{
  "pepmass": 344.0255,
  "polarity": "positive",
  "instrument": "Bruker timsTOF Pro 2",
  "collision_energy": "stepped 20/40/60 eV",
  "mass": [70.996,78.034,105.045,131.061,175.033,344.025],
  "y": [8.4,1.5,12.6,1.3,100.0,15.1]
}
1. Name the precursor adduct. [M+H]+
2. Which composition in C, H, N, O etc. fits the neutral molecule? C12H8F3N5S2
3. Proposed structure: FC(F)(F)c1nnc(NCc2csc(-c3ccccn3)n2)s1
